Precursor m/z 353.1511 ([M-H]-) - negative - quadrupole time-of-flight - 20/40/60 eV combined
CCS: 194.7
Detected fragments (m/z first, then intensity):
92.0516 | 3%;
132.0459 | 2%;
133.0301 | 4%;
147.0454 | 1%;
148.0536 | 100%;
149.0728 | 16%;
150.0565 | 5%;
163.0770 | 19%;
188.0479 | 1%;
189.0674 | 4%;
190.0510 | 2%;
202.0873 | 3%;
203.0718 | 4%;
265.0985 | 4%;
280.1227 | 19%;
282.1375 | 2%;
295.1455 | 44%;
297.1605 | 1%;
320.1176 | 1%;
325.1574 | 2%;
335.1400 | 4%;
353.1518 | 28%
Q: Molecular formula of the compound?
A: C20H22N2O4
Q: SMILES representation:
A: C=CCc1cc(OC)ccc1OCC(=O)Nc1cccc(C(=O)NC)c1
